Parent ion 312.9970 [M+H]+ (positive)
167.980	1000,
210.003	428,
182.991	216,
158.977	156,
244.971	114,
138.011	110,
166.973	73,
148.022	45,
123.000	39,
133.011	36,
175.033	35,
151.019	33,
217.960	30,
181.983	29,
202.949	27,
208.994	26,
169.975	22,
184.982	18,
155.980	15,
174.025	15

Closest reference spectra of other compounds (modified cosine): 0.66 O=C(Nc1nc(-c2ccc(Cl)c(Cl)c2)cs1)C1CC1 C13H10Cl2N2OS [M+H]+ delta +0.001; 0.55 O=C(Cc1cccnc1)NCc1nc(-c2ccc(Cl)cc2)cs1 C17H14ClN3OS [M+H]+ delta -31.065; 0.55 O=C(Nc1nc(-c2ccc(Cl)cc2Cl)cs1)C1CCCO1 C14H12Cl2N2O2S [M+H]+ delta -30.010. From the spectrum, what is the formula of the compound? C13H10Cl2N2OS. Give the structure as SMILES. O=C(Nc1nc(-c2cc(Cl)ccc2Cl)cs1)C1CC1. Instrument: Bruker timsTOF Pro 2. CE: 60 eV. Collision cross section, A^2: 167.9.
